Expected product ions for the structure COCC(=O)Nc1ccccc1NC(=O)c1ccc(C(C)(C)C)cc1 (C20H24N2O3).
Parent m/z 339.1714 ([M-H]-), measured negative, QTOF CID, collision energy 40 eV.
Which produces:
(133.041 44) (C7H5N2O-)
(233.108 8) (C16H13N2-)
(234.115 6)
(249.140 66) (C17H17N2-)
(251.119 3) (C16H15N2O-)
(267.151 100) (C17H19N2O-)
Collision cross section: 191.6
